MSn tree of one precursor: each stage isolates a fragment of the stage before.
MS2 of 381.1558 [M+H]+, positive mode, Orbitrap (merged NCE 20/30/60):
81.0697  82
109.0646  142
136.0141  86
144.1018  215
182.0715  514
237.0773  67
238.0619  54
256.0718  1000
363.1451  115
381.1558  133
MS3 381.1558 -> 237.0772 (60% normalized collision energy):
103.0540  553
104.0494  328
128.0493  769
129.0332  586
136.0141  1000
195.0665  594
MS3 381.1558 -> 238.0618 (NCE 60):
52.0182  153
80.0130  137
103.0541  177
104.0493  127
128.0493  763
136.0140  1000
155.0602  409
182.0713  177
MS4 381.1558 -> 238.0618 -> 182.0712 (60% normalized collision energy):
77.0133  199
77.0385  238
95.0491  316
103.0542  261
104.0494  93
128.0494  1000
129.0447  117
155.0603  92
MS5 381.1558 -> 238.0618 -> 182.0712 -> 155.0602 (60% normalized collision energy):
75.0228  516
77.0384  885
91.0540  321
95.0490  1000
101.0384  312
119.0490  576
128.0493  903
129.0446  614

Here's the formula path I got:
C20H21N4O4+ -(C7H12O3)-> C13H9N4O+
C20H21N4O4+ -(C7H13NO2)-> C13H8N3O2+ -(C2O2)-> C11H8N3+ -(CHN)-> C10H7N2+
Question: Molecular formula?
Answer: C20H20N4O4
Question: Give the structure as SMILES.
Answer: O=C(NC1CCCCC1C(=O)O)c1c[nH]n2c(=O)cc(-c3ccccc3)nc12
